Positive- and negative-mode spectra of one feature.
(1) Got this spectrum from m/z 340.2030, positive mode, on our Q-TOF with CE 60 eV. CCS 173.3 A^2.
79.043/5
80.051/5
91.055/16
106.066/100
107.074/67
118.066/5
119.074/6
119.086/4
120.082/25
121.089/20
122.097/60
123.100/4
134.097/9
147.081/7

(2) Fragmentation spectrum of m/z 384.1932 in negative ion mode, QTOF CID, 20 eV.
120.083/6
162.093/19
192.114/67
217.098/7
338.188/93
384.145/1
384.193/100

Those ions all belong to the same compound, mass 339.1957 from 340.2030 as [M+H]+, 339.1950 from 384.1932 as [M+HCOO]-.
formula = C20H25N3O2
fragments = from the [M+H]+ precursor, 122.097 C8H12N+, 121.089 C8H11N+, 120.082 C8H10N+, 107.074 C7H9N+, 106.066 C7H8N+
smiles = CC(C)(CNC(=O)NCC1CCOc2ccccc21)c1ccncc1
